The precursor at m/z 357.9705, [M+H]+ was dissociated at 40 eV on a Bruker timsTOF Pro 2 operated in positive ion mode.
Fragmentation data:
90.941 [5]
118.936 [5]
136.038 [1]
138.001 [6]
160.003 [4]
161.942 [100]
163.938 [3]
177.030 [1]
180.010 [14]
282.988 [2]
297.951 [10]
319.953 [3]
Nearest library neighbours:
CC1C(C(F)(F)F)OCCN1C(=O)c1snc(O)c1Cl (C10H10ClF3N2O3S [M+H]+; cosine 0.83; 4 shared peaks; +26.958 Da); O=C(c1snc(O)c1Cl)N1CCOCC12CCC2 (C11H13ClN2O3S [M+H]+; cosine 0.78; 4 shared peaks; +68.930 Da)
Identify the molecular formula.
C10H7ClF3N3O2S2
Label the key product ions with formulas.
297.951 C10H5ClN3O2S2+; 180.010 C6H5F3NS+; 161.942 C4HClNO2S+
Substructure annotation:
amide, thiazole, trifluoromethyl, aryl chloride
Structural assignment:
Cc1csc(C(NC(=O)c2snc(O)c2Cl)C(F)(F)F)n1
